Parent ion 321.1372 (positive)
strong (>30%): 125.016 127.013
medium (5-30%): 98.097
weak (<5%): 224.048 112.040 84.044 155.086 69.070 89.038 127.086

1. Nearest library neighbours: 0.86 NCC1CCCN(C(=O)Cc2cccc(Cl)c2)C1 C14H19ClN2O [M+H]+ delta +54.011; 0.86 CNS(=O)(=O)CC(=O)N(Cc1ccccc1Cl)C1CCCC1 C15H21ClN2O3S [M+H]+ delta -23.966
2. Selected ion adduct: [M+H]+
3. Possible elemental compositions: C8H23ClFN6O2P (+2.1 ppm), C17H21ClN2O2 (+2.4 ppm), C14H25Cl2F3 (+4.3 ppm); 48 CHNOPSFCl formulas within 10 ppm
4. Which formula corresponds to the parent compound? C17H21ClN2O2
5. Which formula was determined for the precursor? C17H22ClN2O2+
6. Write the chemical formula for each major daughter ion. 224.048 C11H11ClNO2+, 125.016 C7H6Cl+, 112.040 C5H6NO2+, 98.097 C6H12N+, 84.044 C4H6NO+
7. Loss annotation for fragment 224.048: C6H11N
8. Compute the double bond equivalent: 8
9. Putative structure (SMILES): C1C(=O)N(C2CCCC2)CC1C(=O)NCc1ccccc1Cl
10. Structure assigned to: N-[(2-chlorophenyl)methyl]-1-cyclopentyl-5-oxopyrrolidine-3-carboxamide
11. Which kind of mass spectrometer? Bruker timsTOF Pro 2
12. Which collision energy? 40 eV
13. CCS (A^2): 175.1
